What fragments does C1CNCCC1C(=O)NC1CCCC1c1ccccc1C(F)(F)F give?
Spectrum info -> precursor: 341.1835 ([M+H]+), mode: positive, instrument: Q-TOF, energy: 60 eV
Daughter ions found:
peak_mz = 77.0381; 84.0803; 94.0651; 109.0450; 112.0757; 153.0699; 159.0419; 173.0763
norm. int. = 18; 98; 57; 15; 45; 20; 100; 12
